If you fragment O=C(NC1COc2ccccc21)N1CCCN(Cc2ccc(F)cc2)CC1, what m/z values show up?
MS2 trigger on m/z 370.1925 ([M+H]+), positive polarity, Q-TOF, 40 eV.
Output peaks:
strong (>30%): 109.046 209.146
medium (5-30%): 91.055 99.093 119.050 189.139
weak (<5%): 181.115 207.094
Collision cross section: 185.5
